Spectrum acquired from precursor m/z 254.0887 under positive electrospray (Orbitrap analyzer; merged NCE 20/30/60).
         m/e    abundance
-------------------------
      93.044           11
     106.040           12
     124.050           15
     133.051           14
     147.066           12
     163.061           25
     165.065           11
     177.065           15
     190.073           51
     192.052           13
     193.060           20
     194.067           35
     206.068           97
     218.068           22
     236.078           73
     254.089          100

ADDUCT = [M+H]+
NEUTRAL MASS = 253.0811
CANDIDATE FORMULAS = C9H17ClFN3S (-0.6 ppm), C9H11N5O4 (+1.3 ppm), C7H13F2N5OS (+2.1 ppm), C9H19NO3S2 (+3.1 ppm), C12H10F3N3 (-5.0 ppm); 6 CHNOPSFCl formulas within 5 ppm
FORMULA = C9H11N5O4
FRAGMENTS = 236.078 C9H10N5O3+; 206.068 C8H8N5O2+; 194.067 C7H8N5O2+; 190.073 C8H8N5O+; 163.061 C7H7N4O+
RDBE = 7
SMILES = Nc1nc(=O)c2nc(C(O)C(O)CO)cnc2[nH]1
NAME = neopterin
